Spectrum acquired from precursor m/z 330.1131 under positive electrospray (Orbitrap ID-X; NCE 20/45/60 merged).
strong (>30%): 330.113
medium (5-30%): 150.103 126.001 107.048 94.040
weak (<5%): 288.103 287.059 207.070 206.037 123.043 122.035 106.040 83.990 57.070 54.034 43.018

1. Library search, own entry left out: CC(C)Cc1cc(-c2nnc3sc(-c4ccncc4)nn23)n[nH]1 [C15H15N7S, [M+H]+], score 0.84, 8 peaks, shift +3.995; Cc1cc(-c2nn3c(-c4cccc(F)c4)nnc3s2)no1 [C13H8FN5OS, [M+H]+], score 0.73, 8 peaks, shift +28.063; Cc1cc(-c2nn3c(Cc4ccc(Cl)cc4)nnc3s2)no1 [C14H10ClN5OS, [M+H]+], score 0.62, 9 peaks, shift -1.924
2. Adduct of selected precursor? [M+H]+
3. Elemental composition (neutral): C14H15N7OS
4. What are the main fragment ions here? 287.059 C11H9N7OS+, 57.070 C4H9+
5. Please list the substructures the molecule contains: pyrazole
6. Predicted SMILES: Cc1cc(-c2nn3c(-c4cc(CC(C)C)[nH]n4)nnc3s2)no1
